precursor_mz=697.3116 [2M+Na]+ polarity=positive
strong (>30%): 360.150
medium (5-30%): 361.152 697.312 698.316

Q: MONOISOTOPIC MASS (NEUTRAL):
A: 337.1602
Q: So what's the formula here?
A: C17H21F2N3O2
Q: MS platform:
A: Bruker timsTOF Pro 2
Q: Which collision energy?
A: 20 eV
Q: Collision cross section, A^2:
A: 246.7
